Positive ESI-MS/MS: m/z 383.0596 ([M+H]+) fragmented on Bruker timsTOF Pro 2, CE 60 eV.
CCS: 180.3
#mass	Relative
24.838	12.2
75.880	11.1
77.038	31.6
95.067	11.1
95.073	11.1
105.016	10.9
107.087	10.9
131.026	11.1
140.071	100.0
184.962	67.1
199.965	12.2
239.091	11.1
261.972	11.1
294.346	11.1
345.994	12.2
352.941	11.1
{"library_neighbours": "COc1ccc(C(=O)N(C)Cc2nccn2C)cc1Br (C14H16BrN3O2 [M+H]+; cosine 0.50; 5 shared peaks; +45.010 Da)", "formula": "C16H19BrN2O4", "fragments": "140.071 C7H10NO2+; 95.073 C6H9N+; 77.038 C6H5+", "diagnostic_ions": "77.038 = phenyl", "smiles": "CN1CCC(C(=O)NC(CC(=O)O)c2cccc(Br)c2)CC1=O", "name": "3-(3-bromophenyl)-3-[(1-methyl-2-oxopiperidin-4-yl)formamido]propanoic acid"}
